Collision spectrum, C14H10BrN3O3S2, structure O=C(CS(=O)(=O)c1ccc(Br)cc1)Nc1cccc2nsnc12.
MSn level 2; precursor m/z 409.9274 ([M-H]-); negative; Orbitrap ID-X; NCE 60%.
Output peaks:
60.975 : 3 [CHOS-]; 63.962 : 6 [O2S-]; 78.918 : 100 [Br-]; 150.012 : 15; 178.980 : 4; 210.939 : 8; 241.903 : 4; 258.906 : 39 [C8H4BrO3S-]
